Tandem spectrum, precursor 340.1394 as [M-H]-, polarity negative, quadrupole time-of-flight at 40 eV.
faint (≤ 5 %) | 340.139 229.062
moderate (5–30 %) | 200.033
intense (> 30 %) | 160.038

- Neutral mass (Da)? 341.1463
- Give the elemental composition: C15H18F3N5O
- Write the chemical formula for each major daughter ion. 200.033 C9H5F3NO-, 160.038 C7H5F3N-
- Present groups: amide, tertiary amine, benzene ring, trifluoromethyl
- Molecular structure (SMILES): Cc1nnc(CN(C)CC(=O)Nc2cccc(C(F)(F)F)c2)n1C
